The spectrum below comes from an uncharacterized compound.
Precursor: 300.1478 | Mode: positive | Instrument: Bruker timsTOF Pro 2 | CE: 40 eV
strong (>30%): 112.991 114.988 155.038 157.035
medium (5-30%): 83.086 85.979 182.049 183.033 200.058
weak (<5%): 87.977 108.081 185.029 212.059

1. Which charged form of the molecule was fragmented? [M+H]+
2. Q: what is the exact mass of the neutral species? 299.1401
3. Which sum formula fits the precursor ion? C14H23ClN3O2+
4. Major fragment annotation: 155.038 C7H8ClN2+, 112.991 C4H2ClN2+, 83.086 C6H11+
5. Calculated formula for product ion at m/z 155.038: C7H8ClN2+
6. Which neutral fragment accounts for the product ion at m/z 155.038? C7H15NO2
7. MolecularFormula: C14H22ClN3O2
8. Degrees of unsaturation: 5
9. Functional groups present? amide; alcohol; pyrimidine; aryl chloride
10. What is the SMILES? CC(C)CC(O)CNC(=O)c1nc(C(C)C)ncc1Cl
